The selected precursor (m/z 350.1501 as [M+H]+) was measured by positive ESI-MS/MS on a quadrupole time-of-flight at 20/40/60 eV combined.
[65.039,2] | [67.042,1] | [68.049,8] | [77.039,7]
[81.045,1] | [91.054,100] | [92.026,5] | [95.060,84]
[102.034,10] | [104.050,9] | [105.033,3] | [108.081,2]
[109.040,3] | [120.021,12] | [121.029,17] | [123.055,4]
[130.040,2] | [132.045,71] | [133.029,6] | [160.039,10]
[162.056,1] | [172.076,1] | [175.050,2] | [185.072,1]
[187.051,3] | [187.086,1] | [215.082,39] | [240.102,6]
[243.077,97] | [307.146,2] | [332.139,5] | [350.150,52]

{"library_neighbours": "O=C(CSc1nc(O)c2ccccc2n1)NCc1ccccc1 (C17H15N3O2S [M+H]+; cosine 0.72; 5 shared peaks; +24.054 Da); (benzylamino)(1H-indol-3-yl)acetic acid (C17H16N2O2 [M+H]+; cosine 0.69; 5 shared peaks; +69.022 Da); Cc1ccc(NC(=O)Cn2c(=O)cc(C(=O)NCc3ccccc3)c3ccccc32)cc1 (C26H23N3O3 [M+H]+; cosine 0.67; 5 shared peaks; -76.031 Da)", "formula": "C20H19N3O3", "smiles": "O=C(NCc1ccccc1)c1ccccc1OCc1nc(C2CC2)no1"}
